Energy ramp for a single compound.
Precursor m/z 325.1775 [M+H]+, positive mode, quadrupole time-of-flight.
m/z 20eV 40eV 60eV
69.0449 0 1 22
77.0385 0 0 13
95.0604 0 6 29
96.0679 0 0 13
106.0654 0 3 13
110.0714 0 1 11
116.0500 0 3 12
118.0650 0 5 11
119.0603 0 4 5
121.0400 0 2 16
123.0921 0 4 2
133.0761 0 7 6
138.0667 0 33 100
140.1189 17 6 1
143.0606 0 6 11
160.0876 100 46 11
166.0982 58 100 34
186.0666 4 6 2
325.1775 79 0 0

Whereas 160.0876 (C9H10N3+) is the most intense fragment under gentle conditions, 138.0667 (C6H8N3O+) prevails under harsh ones.
{"fragments": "166.0982 C8H12N3O+; 160.0876 C9H10N3+; 143.0606 C9H7N2+; 140.1189 C7H14N3+; 138.0667 C6H8N3O+; 121.0400 C6H5N2O+; 110.0714 C5H8N3+; 106.0654 C7H8N+", "formula": "C17H20N6O", "smiles": "CCn1nc(C)c(NC(=O)Nc2ccn(-c3ccccc3)n2)c1C", "name": "3-(1-ethyl-3,5-dimethyl-1H-pyrazol-4-yl)-1-(1-phenyl-1H-pyrazol-3-yl)urea"}
